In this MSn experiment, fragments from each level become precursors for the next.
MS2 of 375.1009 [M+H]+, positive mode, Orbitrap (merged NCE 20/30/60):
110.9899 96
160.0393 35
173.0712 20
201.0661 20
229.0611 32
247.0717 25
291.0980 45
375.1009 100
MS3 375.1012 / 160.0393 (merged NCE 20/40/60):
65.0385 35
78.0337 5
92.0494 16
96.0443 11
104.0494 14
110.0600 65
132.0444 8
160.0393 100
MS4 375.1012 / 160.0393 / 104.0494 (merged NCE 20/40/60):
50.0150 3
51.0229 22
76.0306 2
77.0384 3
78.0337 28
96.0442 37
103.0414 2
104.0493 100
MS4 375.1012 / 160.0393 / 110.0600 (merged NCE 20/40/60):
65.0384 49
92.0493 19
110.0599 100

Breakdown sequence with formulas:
C18H19N2O5S+, minus C9H13NO3S gives C9H6NO2+, minus C2O2 gives C7H6N+
Formula: C18H18N2O5S
Smiles: O=C(C1=C(O)C(=O)N(CCOCCO)C1c1ccccn1)c1cccs1
